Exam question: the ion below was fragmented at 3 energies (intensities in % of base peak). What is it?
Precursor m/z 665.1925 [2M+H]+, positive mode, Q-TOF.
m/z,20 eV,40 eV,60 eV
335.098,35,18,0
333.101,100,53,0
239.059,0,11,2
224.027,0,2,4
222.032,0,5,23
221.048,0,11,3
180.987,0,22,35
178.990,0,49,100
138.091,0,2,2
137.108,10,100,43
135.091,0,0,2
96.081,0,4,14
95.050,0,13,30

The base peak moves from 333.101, C17H18ClN2O3+, at the lowest energy to 178.990, C9H4ClO2+, at the highest.
FRAGMENTS: 333.101 C17H18ClN2O3+, 239.059 C11H12ClN2O2+, 222.032 C11H9ClNO2+, 221.048 C11H10ClN2O+, 178.990 C9H4ClO2+, 137.108 C8H13N2+, 96.081 C6H10N+, 95.050 C6H7O+
FORMULA: C17H17ClN2O3
SMILES: C1CCC12CC(=O)NCCN2C(=O)c1ccc(Cl)c2occc12
